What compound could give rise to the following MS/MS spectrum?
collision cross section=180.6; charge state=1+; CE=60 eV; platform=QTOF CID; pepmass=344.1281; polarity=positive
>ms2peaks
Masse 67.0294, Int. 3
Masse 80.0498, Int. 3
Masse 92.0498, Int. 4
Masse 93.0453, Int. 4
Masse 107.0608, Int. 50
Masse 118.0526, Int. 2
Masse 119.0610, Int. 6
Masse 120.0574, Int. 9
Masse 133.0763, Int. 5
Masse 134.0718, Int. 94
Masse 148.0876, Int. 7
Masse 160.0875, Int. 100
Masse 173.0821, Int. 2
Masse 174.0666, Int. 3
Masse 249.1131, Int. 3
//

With [M+H]+ as the ion type, we get M = 344.1281 - 1.0073 = 343.1208.
Taking C17H18ClN5O from the 67 candidates at 10 ppm (+2.4 ppm error, RDBE 11).
Annotated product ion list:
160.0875 C9H10N3+, loss of C8H9ClN2O
148.0876 C8H10N3+, loss of C9H9ClN2O
134.0718 C7H8N3+, loss of C10H11ClN2O
133.0763 C8H9N2+, loss of C9H10ClN3O
119.0610 C7H7N2+, loss of C10H12ClN3O
92.0498 C6H6N+, loss of C11H13ClN4O
Possible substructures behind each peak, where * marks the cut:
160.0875 *Cc1cn2c(C)cc(C)nc2n1
148.0876 *c1cn2c(C)cc(C)nc2n1
Assigned: 5-chloro-2-[({5,7-dimethylimidazo[1,2-a]pyrimidin-2-yl}methyl)amino]-N-methylbenzamide / C17H18ClN5O / CNC(=O)c1cc(Cl)ccc1NCc1cn2c(C)cc(C)nc2n1
